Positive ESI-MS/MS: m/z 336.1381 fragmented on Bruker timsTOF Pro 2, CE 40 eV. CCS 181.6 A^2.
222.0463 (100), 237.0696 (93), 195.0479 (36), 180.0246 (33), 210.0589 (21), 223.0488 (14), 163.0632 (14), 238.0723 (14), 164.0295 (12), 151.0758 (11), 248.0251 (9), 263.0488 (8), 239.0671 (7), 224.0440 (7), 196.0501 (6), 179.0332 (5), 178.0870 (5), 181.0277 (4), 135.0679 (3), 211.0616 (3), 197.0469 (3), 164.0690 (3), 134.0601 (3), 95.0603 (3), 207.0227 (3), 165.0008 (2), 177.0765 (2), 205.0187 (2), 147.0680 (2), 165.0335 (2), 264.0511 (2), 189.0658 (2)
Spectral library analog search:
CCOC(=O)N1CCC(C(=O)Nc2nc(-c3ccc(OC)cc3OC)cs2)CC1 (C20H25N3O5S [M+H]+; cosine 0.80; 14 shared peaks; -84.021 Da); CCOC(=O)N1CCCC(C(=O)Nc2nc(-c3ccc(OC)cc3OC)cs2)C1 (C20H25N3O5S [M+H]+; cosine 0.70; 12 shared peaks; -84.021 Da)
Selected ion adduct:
[M+H]+
Possible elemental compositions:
C14H15F2N7O (+0.6 ppm), C16H21N3O3S (+1.4 ppm), C13H22FN3O4S (-2.0 ppm), C14H26NO4PS (-3.6 ppm), C12H23ClN5O2P (+9.1 ppm); 57 CHNOPSFCl formulas within 10 ppm
Which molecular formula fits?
C16H21N3O3S
Annotated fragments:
237.0696 C11H13N2O2S+, 222.0463 C10H10N2O2S+, 180.0246 C7H6N3OS+
Assigned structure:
O(C)c1ccc(-c2csc(NC(=O)NC(C)(C)C)n2)c(OC)c1
